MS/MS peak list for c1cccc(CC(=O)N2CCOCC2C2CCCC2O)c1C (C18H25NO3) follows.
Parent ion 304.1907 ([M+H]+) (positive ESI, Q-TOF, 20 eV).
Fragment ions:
M/Z;RelativeIntensity
86.060;0.36
105.070;0.16
154.123;0.65
172.134;0.27
176.108;0.12
218.118;0.21
286.181;1.00
304.192;0.38
